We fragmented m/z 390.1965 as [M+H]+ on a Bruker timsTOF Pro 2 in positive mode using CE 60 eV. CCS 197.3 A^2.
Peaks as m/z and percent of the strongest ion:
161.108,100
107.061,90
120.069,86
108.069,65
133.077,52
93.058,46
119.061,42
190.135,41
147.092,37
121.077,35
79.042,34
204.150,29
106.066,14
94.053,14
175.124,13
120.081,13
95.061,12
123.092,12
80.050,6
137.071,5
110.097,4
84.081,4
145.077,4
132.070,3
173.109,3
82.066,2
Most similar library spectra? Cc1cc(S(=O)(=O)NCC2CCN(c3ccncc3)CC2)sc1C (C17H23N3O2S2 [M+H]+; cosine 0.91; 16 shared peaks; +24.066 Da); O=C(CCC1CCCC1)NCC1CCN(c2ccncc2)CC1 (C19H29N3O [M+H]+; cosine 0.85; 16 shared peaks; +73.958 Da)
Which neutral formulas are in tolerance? C20H33Cl2NO2 (+1.0 ppm), C19H27N5O2S (+1.7 ppm), C22H29FNO2P (-7.1 ppm), C15H31Cl2F2N5 (-8.3 ppm), C11H28FN7O5S (+9.1 ppm); 76 CHNOPSFCl formulas within 10 ppm
Neutral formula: C19H27N5O2S
Q: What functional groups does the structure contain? sulfonamide, pyridine, piperidine
Inferred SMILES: CN(C)c1ccc(S(=O)(=O)N(C)CC2CCN(c3ccncc3)CC2)cn1
